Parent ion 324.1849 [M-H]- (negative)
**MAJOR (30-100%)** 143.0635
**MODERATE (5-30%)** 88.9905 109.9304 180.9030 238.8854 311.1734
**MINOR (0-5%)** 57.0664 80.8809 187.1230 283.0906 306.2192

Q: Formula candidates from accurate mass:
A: C17H28ClN3O (+0.3 ppm), C18H23N5O (+5.9 ppm), C10H27N7O3S (+7.9 ppm), C13H32N3O2PS (-9.6 ppm); 21 CHNOPSFCl formulas within 10 ppm
Q: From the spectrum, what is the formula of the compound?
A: C18H23N5O
Q: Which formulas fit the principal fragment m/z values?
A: 143.0635 C9H7N2-
Q: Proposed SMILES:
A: CCC(CC)n1nccc1C(=O)NC(C)c1nc2ccccc2[nH]1
Q: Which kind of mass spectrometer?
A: Bruker timsTOF Pro 2
Q: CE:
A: 60 eV
Q: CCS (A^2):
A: 203.8
